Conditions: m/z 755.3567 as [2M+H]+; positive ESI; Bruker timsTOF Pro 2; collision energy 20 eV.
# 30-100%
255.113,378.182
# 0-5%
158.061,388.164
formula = C22H23N3O3
fragments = 378.182 C22H24N3O3+; 255.113 C15H15N2O2+
smiles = COc1ccc(NC(=O)C2CCCN2C(=O)c2cn(C)c3ccccc23)cc1
